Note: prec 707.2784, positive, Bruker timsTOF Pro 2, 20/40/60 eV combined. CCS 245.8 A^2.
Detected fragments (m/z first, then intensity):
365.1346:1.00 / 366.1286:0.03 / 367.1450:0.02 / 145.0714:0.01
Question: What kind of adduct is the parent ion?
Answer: [2M+Na]+
Question: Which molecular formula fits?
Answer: C16H18N6O3
Question: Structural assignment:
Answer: O=c1n(C)c(=O)c2c(ncn2CC(=O)NCCc2ccccn2)n1C
